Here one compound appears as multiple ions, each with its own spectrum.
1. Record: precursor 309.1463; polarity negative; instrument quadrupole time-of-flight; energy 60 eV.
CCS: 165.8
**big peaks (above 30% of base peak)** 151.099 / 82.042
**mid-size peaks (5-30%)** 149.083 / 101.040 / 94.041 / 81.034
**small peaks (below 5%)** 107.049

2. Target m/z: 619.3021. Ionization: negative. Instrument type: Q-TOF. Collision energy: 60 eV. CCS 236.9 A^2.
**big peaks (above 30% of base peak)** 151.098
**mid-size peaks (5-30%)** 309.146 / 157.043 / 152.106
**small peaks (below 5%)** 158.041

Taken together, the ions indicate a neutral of 310.1536 from 309.1463 as [M-H]-; 310.1547 from 619.3021 as [2M-H]-.
Elemental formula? C16H18N6O
Give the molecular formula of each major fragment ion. from the [M-H]- precursor, 151.099 C7H11N4-, 149.083 C7H9N4-, 94.041 C4H4N3-, 82.042 C3H4N3-, 81.034 C5H5O-
Output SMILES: O=C(Cc1n[nH]c2ccccc12)N1CCCC(c2nnc[nH]2)C1
